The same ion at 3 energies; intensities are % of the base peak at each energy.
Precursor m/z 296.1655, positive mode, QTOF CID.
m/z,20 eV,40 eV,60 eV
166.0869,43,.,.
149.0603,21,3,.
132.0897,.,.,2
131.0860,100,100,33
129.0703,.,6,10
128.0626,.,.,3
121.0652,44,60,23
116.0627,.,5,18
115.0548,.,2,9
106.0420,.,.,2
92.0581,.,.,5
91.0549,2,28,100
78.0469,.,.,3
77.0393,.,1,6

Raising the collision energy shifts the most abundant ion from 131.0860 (C10H11+) to 91.0549 (C7H7+).
1. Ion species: [M+H]+
2. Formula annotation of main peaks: 166.0869 C9H12NO2+, 149.0603 C9H9O2+, 131.0860 C10H11+, 129.0703 C10H9+, 121.0652 C8H9O+, 116.0627 C9H8+, 91.0549 C7H7+
3. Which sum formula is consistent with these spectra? C19H21NO2
4. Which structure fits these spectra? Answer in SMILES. COc1cccc(CC(=O)NC2CCCc3ccccc32)c1
